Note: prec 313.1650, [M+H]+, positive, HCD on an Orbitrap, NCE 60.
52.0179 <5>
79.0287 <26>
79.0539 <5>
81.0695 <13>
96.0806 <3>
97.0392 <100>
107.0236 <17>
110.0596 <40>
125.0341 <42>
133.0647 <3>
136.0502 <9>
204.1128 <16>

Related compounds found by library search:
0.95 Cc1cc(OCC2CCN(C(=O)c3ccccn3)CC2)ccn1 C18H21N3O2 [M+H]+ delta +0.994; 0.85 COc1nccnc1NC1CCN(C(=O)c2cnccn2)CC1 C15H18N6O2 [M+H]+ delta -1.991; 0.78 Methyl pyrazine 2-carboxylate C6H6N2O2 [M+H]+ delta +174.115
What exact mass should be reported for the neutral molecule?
312.1586
Neutral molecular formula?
C17H20N4O2
Interpreted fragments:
110.0596 C6H8NO+, 107.0236 C5H3N2O+, 79.0287 C4H3N2+
RDB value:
10
Structure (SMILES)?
Cc1cnccc1OCC1CCN(C(=O)c2cnccn2)CC1
